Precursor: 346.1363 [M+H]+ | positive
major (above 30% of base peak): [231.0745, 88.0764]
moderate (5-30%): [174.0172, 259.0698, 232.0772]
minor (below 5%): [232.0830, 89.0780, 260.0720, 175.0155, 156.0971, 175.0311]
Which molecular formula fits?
C15H18F3N3O3
What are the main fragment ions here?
259.0698 C11H10F3N2O2+; 231.0745 C10H10F3N2O+; 174.0172 C7H3F3NO+; 88.0764 C4H10NO+
Determine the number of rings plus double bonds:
7
Groups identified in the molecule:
amide; pyridine; morpholine; trifluoromethyl
What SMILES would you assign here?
CCC(NC(=O)c1cccnc1C(F)(F)F)C(=O)N1CCOCC1
Instrument:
Bruker timsTOF Pro 2
Energy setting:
20 eV
CCS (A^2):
171.1
